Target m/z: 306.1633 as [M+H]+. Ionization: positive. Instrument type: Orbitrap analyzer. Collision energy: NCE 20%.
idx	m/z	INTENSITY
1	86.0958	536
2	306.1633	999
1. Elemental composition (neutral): C16H23N3OS
2. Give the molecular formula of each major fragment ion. 86.0958 C5H12N+
3. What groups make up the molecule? amide, tertiary amine, nitrile, thiophene
4. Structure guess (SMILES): CCN(CC)CC(=O)Nc1sc2c(c1C#N)CCCCC2
